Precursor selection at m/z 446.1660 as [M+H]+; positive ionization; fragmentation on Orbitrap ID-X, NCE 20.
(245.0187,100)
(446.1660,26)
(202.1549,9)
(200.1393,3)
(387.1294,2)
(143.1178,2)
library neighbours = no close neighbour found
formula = C23H28ClN3O2S
precursor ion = C23H29ClN3O2S+
fragments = 245.0187 C14H10ClS+, 202.1549 C9H20N3O2+, 200.1393 C9H18N3O2+
smiles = NC(=O)CCN1CCN(CCOC2Cc3cc(Cl)ccc3Sc3ccccc32)CC1
